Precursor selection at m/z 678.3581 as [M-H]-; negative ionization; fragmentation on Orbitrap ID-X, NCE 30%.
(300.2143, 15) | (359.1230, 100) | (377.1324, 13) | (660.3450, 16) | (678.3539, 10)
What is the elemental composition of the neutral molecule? C30H49N9O9. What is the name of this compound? Thymopentin. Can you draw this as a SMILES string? CC(C)C(NC(=O)C(CC(=O)O)NC(=O)C(CCCCN)NC(=O)C(N)CCCN=C(N)N)C(=O)NC(Cc1ccc(O)cc1)C(=O)O.
